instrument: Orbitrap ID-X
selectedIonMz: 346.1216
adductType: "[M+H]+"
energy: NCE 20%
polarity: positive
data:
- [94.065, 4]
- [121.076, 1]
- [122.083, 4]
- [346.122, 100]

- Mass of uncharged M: 345.1147
- From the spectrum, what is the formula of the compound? C17H19N3O3S
- Deduced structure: CN(Cc1cccnc1)S(=O)(=O)c1ccc2c(c1)CCCC(=O)N2
- What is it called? N-methyl-2-oxo-N-[(pyridin-3-yl)methyl]-2,3,4,5-tetrahydro-1H-1-benzazepine-7-sulfonamide
